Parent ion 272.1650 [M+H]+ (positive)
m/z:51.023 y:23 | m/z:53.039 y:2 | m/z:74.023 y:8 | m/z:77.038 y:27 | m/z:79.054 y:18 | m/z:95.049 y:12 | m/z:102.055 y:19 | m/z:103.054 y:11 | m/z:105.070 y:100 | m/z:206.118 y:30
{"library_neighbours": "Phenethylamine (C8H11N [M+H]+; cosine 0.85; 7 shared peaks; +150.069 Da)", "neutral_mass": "271.1572", "formula": "C17H21NO2", "fragments": "206.118 C12H16NO2+, 105.070 C8H9+, 103.054 C8H7+, 102.055 C4H8NO2+, 95.049 C6H7O+, 79.054 C6H7+, 77.038 C6H5+, 51.023 C4H3+", "diagnostic_ions": "77.038 = phenyl", "smiles": "CCOC(=O)C1C2C=CC(C2)N1C(C)c1ccccc1", "instrument": "Orbitrap ID-X, MSn scans merged into one pseudo-MS2", "collision_energy": "stepped or merged NCE 15/20/40/60"}
